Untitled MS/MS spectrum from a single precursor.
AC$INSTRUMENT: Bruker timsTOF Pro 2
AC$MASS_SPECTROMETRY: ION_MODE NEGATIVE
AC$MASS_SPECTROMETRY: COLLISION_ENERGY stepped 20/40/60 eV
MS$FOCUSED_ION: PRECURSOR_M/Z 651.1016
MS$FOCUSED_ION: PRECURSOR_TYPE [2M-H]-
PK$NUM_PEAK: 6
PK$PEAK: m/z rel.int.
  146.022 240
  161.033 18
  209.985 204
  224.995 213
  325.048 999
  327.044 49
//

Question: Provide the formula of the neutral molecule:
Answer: C11H13F3N2O4S
Question: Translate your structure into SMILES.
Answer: CC(C)C(NS(=O)(=O)c1cccnc1C(F)(F)F)C(=O)O
Question: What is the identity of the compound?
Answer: (2R)-3-methyl-2-[2-(trifluoromethyl)pyridine-3-sulfonamido]butanoic acid
